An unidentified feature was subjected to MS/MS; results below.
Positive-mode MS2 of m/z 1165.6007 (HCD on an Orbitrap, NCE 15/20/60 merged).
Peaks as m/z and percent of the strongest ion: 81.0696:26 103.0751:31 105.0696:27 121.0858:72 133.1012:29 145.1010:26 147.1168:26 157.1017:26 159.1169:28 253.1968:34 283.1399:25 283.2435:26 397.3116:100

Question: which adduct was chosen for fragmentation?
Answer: [M+H]+
Question: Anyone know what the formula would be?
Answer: C56H92O25
Question: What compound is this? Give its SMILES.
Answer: CC1CCC2(OC1)OC1CC3C4CC=C5CC(OCCC(COC6OC(CO)C(OC7OC(CO)C(O)C(O)C7O)C(O)C6O)COC6OC(CO)C(OC7OC(CO)C(O)C(O)C7O)C(O)C6O)CCC5(C)C4CCC3(C)C1C2C
Question: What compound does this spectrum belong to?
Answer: Glyco-diosgenin
